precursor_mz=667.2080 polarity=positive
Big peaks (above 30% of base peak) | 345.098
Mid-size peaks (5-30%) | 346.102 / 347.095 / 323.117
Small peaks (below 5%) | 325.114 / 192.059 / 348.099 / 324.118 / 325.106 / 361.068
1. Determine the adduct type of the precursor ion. [2M+Na]+
2. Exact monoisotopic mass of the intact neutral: 322.1084
3. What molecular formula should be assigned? C16H19ClN2O3
4. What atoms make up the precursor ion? C32H38Cl2N4NaO6+
5. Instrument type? Bruker timsTOF Pro 2
6. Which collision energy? stepped 20/40/60 eV
7. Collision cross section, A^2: 231.4
